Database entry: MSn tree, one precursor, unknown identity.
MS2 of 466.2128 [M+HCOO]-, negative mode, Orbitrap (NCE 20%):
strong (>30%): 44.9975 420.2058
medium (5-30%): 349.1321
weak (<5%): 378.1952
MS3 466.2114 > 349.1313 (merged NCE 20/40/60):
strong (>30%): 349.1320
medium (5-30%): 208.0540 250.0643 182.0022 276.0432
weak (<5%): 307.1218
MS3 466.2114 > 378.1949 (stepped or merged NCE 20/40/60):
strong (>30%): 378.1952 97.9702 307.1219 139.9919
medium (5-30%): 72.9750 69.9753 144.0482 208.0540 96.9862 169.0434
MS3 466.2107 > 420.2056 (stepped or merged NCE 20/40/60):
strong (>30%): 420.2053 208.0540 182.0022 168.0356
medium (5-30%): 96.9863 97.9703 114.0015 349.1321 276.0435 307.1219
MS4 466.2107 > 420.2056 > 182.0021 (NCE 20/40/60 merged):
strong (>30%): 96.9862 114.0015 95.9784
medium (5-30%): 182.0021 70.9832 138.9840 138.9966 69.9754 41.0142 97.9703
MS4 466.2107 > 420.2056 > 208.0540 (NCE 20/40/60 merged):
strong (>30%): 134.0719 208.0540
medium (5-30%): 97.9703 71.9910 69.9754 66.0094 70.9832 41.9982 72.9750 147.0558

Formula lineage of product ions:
C21H32N5O5S- -(CH2O2)-> C20H30N5O3S- -(C14H26N2O)-> C6H4N3O2S-
C21H32N5O5S- -(CH2O2)-> C20H30N5O3S- -(C11H20N2O2)-> C9H10N3OS-
FORMULA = C20H31N5O3S
SMILES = CCCCNC(=O)C1CCN(c2nc(NC(C)=O)c(C(=O)N3CCCC3)s2)CC1
NAME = N-BUTYL-1-[4-ACETAMIDO-5-(PYRROLIDINE-1-CARBONYL)-1,3-THIAZOL-2-YL]PIPERIDINE-4-CARBOXAMIDE
